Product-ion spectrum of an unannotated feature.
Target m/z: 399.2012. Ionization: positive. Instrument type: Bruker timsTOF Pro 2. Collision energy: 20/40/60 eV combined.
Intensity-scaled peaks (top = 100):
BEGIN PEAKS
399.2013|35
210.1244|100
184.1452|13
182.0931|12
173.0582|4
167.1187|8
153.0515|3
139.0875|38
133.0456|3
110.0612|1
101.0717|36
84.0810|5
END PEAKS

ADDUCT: [M+H]+
PRECURSOR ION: C19H26F3N4O2+
FRAGMENTS: 210.1244 C10H16N3O2+; 184.1452 C9H18N3O+; 182.0931 C8H12N3O2+; 101.0717 C4H9N2O+; 84.0810 C5H10N+
FORMULA: C19H25F3N4O2
RDBE: 8
GROUPS: urea; benzene ring; piperidine; trifluoromethyl
SMILES: O=C(NCc1ccccc1CC(F)(F)F)N1CCC(N2CCCNC2=O)CC1
